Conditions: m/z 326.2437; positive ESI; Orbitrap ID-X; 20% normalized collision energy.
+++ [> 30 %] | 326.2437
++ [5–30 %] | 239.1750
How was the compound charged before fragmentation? [M+H]+. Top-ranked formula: C17H31N3O3. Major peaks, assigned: 239.1750 C13H23N2O2+. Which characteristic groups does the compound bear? lactam; secondary amine; tertiary amine; morpholine. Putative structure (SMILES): C1C(=O)N(CCN2CCOCC2)CC1NC(C)C1(C)CCCO1.
